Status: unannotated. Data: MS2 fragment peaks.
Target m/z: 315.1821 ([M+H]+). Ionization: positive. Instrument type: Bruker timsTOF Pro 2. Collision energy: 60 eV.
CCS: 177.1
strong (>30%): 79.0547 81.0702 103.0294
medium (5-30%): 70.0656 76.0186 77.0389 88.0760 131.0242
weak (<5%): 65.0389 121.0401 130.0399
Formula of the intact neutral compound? C17H22N4O2. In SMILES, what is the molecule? N#Cc1ccc(C(=O)NCC2(N3CCOCC3)CCCC2)nc1.
